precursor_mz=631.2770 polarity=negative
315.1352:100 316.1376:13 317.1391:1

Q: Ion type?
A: [2M-H]-
Q: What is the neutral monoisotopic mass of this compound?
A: 316.1423
Q: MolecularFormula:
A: C17H20N2O4
Q: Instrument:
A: Bruker timsTOF Pro 2
Q: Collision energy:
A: 20 eV
Q: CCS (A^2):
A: 253.9
